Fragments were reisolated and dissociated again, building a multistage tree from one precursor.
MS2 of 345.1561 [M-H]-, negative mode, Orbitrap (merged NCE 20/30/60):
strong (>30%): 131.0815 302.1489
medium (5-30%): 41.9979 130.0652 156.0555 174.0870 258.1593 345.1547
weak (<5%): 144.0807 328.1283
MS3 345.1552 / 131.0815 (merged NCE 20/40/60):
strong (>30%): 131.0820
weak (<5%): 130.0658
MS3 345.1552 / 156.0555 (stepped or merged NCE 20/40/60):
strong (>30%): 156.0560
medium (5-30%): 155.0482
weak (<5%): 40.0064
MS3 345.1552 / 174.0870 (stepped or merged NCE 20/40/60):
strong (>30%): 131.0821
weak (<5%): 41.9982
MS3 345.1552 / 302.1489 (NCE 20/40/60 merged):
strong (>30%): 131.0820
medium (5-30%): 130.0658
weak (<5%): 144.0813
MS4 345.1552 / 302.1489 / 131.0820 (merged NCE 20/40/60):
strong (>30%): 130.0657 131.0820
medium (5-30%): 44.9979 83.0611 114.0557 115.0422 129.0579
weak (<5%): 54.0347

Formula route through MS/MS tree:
C17H21N4O4-, minus C11H9NO gives C6H12N3O3-
C17H21N4O4-, minus CHNO gives C16H20N3O3-, minus C11H9NO gives C5H11N2O2-
FORMULA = C17H22N4O4
SMILES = Cc1cccc2c1ccn2CC(=O)NC(CCCNC(N)=O)C(=O)O
